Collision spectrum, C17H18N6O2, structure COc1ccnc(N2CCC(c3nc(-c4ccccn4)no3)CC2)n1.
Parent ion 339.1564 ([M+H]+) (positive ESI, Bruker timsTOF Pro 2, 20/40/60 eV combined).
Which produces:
339.157 100
138.067 35
109.040 22
192.114 21
164.082 18
220.109 9
190.098 6
120.056 5
176.082 3
95.061 3
78.035 2
105.045 2
82.029 2
121.073 2
Ion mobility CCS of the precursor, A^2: 172.8
